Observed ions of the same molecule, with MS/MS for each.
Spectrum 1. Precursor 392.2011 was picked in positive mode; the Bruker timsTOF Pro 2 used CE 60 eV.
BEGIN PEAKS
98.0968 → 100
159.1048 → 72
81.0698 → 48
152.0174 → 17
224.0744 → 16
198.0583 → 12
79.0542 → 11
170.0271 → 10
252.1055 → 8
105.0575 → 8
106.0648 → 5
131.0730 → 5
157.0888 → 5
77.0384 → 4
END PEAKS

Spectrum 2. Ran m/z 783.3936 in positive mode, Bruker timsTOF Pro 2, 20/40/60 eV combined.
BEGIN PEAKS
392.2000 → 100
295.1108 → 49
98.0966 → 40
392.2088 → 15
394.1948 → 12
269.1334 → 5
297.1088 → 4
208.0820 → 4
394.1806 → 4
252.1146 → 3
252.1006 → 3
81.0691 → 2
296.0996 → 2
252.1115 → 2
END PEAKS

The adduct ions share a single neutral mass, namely 391.1938 from 392.2011 as [M+H]+, 391.1932 from 783.3936 as [2M+H]+.
What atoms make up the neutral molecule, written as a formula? C20H29N3O3S
Main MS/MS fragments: from the [M+H]+ precursor, 224.0744 C11H14NO2S+; 159.1048 C11H13N+; 152.0174 C7H6NOS+; 98.0968 C6H12N+; 81.0698 C6H9+
Structure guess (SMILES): CCS(=O)(=O)c1ccc(N2CCC(NC(=O)NC34CCCC3C4)CC2)cc1
